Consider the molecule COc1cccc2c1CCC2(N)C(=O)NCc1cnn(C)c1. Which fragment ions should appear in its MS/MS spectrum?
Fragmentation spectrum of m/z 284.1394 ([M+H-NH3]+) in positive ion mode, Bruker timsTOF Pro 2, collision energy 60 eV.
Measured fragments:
- STRONG, 30-100%: 115.0544 [C9H7+]; 91.0546 [C7H7+]; 95.0607 [C5H7N2+]
- MEDIUM, 5-30%: 110.0717 [C5H8N3+]; 132.0561 [C7H6N3+]; 117.0701 [C9H9+]; 83.0605 [C4H7N2+]; 147.0813 [C10H11O+]; 131.0491 [C9H7O+]; 197.0709; 104.0623 [C8H8+]; 96.0680 [C5H8N2+]; 107.0499 [C7H7O+]; 129.0694 [C10H9+]; 211.0872; 169.0768 [C11H9N2+]
